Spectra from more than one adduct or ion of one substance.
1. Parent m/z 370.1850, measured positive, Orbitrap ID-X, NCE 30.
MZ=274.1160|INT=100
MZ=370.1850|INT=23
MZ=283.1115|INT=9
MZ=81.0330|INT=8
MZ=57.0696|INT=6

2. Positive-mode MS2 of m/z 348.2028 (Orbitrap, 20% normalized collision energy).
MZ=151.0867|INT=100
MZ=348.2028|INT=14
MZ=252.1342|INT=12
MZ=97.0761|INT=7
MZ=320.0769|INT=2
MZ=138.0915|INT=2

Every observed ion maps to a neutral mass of 347.1958 from 370.1850 as [M+Na]+, 347.1955 from 348.2028 as [M+H]+.
1. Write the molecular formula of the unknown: C17H25N5O3
2. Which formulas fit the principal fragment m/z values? from the [M+Na]+ precursor, 274.1160 C12H17N3NaO3+, 81.0330 C5H5O+, 57.0696 C4H9+
3. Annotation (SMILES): Cc1cc(C)n(CCC(=O)N2CCCC(OCc3nc(C)no3)C2)n1
4. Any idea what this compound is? 3-(3,5-DIMETHYL-1H-PYRAZOL-1-YL)-1-{3-[(3-METHYL-1,2,4-OXADIAZOL-5-YL)METHOXY]PIPERIDIN-1-YL}PROPAN-1-ONE
